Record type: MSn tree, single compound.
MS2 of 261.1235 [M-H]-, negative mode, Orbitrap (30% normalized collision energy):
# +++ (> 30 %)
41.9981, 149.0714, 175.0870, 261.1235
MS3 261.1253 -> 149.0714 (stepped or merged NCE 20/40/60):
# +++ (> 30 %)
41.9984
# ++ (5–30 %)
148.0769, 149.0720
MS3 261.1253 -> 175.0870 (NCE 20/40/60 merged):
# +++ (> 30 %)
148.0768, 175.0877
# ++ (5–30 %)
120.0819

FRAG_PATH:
C14H17N2O3- -(C6H8O2)-> C8H9N2O-
C14H17N2O3- -(C4H6O2)-> C10H11N2O-
Chemical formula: C14H18N2O3. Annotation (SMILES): Cc1cc(C)nc(C(=O)NC2CC(CC(=O)O)C2)c1.
